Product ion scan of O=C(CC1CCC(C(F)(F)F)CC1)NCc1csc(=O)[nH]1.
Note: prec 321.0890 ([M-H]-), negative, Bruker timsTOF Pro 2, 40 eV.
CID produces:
99.987 0.05 (C3H2NOS-), 129.014 0.02, 148.077 0.07, 168.083 0.54 (C9H11FNO-), 188.089 0.09 (C9H12F2NO-), 191.069 0.03 (C9H10F3O-), 207.101 0.02 (C10H14F3O-), 208.096 1.00 (C9H13F3NO-), 234.112 0.04, 244.095 0.04, 261.122 0.02
